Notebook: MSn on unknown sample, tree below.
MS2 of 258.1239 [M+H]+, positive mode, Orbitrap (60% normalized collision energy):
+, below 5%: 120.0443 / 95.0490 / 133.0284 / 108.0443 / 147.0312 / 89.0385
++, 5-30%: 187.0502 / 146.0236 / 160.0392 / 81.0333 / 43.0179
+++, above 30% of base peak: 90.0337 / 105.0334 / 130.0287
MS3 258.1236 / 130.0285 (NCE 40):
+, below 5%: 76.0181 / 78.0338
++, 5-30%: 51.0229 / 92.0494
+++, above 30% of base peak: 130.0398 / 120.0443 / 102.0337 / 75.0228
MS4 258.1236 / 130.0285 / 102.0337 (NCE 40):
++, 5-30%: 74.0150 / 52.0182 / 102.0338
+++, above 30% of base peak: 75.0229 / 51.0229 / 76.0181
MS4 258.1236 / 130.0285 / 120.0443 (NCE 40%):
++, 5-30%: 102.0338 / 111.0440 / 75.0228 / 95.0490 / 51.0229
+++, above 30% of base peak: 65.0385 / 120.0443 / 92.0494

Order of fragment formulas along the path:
C14H16N3O2+, minus C6H12N2O gives C8H4NO+, minus CO gives C7H4N+
FORMULA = C14H15N3O2
SMILES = Cc1nnc(-c2ccccc2C(=O)N2CCCC2)o1
NAME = 2-methyl-5-[2-(pyrrolidine-1-carbonyl)phenyl]-1,3,4-oxadiazole
